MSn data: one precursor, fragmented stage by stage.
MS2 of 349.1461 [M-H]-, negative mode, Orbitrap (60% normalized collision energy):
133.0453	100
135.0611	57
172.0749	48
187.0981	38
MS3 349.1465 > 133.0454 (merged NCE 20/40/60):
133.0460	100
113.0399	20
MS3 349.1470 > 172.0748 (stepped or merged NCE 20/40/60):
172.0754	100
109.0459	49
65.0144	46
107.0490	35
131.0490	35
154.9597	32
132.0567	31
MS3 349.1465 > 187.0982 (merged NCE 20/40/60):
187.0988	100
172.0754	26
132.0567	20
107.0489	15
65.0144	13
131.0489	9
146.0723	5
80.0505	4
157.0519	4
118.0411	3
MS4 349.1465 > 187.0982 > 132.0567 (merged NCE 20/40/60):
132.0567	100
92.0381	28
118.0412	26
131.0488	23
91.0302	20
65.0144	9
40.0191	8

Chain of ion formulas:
C20H18FN4O- -(C11H12N4O)-> C9H6F-
C20H18FN4O- -(C11H10FO)-> C9H8N4-
C20H18FN4O- -(C10H7FO)-> C10H11N4- -(C3H5N)-> C7H6N3-
Question: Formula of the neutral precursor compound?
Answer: C20H19FN4O
Question: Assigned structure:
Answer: Cc1cc(C)n(-c2ccc(NC(=O)C3CC3c3ccc(F)cc3)cn2)n1
